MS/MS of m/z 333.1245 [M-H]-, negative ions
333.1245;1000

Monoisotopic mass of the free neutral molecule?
334.1317
Neutral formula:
C20H18N2O3
Anyone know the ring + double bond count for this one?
13
Which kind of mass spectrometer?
Orbitrap ID-X
Which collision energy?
20% (normalized)
